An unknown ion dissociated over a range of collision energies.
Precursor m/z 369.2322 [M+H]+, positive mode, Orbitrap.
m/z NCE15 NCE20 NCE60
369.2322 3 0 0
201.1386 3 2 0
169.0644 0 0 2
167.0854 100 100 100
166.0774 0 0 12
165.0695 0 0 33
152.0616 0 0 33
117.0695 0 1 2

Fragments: 167.0854 C13H11+; 166.0774 C13H10+; 165.0695 C13H9+
Formula: C26H28N2
Class: Diphenylmethanes
Smiles: C(=Cc1ccccc1)CN1CCN(C(c2ccccc2)c2ccccc2)CC1
Name: cinnarizine
